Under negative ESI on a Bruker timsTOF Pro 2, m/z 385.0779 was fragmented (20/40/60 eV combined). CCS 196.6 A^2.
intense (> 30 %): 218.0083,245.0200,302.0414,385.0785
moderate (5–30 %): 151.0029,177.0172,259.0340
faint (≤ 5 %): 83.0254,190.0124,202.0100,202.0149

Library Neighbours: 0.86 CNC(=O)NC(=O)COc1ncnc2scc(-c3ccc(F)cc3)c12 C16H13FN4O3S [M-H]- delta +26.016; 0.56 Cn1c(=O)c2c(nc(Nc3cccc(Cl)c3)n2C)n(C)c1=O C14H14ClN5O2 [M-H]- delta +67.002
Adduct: [M-H]-
Candidate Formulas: C18H15FN4O3S (+0.7 ppm), C9H19Cl2F3N6O3 (+1.0 ppm), C16H12F2N8S (-5.7 ppm), C14H15FN4O8 (-5.7 ppm), C15H19FN4O3S2 (-8.0 ppm); 187 CHNOPSFCl formulas within 10 ppm
Formula: C18H15FN4O3S
Precursor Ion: C18H14FN4O3S-
Smiles: C=CCNC(=O)NC(=O)COc1ncnc2scc(-c3ccc(F)cc3)c12
